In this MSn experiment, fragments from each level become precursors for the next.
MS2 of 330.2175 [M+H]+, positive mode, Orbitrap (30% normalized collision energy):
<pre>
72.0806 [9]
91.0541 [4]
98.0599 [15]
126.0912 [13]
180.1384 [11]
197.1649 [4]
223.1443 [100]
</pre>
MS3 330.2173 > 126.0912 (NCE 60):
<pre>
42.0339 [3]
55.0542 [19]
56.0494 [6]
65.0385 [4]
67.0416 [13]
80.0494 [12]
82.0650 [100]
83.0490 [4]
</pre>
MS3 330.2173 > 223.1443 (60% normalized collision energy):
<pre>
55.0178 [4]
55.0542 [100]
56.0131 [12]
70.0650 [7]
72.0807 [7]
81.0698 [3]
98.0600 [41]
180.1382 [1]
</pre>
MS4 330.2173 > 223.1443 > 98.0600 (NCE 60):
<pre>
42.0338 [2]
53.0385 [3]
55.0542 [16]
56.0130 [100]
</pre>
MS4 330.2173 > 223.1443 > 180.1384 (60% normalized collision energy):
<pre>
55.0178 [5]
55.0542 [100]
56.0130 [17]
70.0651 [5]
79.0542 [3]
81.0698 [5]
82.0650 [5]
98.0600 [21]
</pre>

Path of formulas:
C19H28N3O2+ -(C12H16N2O)-> C7H12NO+
C19H28N3O2+ -(C7H9N)-> C12H19N2O2+ -(C7H11NO)-> C5H8NO+
C19H28N3O2+ -(C7H9N)-> C12H19N2O2+ -(CHNO)-> C11H18NO+
Chemical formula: C19H27N3O2. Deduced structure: O=C(CC1CCN(C(=O)NCc2ccccc2)CC1)N1CCCC1.
